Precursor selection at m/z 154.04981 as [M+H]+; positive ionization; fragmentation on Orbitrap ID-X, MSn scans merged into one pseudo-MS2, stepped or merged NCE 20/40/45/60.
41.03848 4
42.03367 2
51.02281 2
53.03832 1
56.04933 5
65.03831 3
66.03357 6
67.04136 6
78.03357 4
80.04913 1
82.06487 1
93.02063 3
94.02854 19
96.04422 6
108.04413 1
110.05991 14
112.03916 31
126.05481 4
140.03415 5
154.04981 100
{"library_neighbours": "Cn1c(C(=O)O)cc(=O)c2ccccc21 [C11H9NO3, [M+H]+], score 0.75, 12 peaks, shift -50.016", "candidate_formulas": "C7H7NO3 (-0.4 ppm), C5H9F2NS (+1.0 ppm)", "formula": "C7H7NO3", "fragments": "112.03916 C5H6NO2+; 110.05991 C6H8NO+; 94.02854 C5H4NO+", "smiles": "Cn1c(C(=O)O)cccc1=O"}
